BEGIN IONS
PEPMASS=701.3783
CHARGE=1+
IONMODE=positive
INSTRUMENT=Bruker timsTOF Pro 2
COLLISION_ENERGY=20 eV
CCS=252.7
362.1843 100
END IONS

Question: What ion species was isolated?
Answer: [2M+Na]+
Question: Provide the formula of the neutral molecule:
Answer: C20H25N3O2
